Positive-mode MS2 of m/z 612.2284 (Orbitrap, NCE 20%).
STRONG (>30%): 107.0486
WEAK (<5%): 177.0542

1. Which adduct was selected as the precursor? [M+NH4]+
2. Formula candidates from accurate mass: C17H38F3N4O11PS (-0.3 ppm), C28H34O14 (-0.5 ppm), C21H31ClF3N10O3P (-2.2 ppm), C28H36ClF4O5P (+3.5 ppm); 392 CHNOPSFCl formulas within 5 ppm
3. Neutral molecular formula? C28H34O14
4. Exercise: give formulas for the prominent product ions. 107.0486 C7H7O+
5. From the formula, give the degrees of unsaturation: 12
6. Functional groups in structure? ester, alcohol, glycoside, benzene ring
7. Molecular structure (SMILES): O=C(C=Cc1ccc(OC2OC(CO)C(O)C(O)C2O)cc1)OCc1ccc(OC2OC(CO)C(O)C(O)C2O)cc1
8. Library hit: Shancigusin I
